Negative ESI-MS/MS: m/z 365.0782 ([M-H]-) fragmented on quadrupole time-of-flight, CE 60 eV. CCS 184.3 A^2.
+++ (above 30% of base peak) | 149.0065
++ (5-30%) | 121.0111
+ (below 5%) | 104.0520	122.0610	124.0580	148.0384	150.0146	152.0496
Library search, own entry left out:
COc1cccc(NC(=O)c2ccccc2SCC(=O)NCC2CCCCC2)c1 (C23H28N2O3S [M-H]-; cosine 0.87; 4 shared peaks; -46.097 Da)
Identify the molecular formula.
C17H16F2N2O3S
Report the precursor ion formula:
C17H15F2N2O3S-
Fragmentation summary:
149.0065 C8H5OS-
Substructure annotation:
amide, thioether, benzene ring
Deduced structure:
Cc1ccc(NC(=O)c2ccccc2SCC(N)=O)cc1OC(F)F
